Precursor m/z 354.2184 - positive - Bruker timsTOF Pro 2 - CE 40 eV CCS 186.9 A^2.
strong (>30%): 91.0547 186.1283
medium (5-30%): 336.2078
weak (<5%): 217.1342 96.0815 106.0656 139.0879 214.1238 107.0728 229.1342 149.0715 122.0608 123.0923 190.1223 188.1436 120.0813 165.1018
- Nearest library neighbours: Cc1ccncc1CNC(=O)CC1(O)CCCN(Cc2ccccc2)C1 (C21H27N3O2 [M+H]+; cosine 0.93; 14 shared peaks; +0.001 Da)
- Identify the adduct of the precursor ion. [M+H]+
- Provide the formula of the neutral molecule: C21H27N3O2
- MS2 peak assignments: 336.2078 C21H26N3O+; 217.1342 C13H17N2O+; 186.1283 C13H16N+; 96.0815 C6H10N+; 91.0547 C7H7+
- Structurally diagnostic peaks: 91.0547 = benzyl/tropylium
- Assigned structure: Cc1cnccc1CNC(=O)CC1(O)CCCN(Cc2ccccc2)C1
